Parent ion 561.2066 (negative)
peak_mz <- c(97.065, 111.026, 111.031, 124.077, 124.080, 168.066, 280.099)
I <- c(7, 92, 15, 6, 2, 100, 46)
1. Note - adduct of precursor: [2M-H]-
2. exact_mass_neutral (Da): 281.1063
3. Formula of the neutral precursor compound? C14H16FNO4
4. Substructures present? carboxylic acid; amide; benzene ring; aryl fluoride
5. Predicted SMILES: CC(CNC(=O)C1CC1C(=O)O)Oc1ccccc1F
6. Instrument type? Bruker timsTOF Pro 2
7. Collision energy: 40 eV
8. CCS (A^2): 230.2
